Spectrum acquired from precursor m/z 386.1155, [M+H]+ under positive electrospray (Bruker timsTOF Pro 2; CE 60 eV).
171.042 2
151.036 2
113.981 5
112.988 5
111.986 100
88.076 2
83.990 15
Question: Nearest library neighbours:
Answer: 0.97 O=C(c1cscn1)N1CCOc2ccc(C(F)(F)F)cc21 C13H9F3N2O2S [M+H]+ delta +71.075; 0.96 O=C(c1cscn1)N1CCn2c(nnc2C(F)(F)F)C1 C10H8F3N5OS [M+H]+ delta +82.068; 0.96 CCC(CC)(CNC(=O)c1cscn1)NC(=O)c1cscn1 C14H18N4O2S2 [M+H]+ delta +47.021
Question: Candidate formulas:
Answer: C11H18ClF2N7O4 (+1.4 ppm), C17H18F3N3O2S (+2.7 ppm), C13H18F3N3O7 (-3.8 ppm), C11H23F4N3O3S2 (-9.0 ppm); 139 CHNOPSFCl formulas within 10 ppm
Question: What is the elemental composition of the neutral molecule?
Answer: C17H18F3N3O2S
Question: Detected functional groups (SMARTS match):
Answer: amide, tertiary amine, benzene ring, morpholine, thiazole, trifluoromethyl
Question: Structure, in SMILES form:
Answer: O=C(NCC(c1ccc(C(F)(F)F)cc1)N1CCOCC1)c1cscn1
